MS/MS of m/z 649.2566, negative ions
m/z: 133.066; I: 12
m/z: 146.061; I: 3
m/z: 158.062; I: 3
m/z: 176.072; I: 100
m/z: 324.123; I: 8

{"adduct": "[2M-H]-", "formula": "C19H19NO4", "precursor_ion": "C38H37N2O8-", "smiles": "O=C(NCC(C(=O)O)c1ccccc1)C1COc2ccccc2C1", "instrument": "Bruker timsTOF Pro 2", "collision_energy": "40 eV", "ccs": "252.3"}
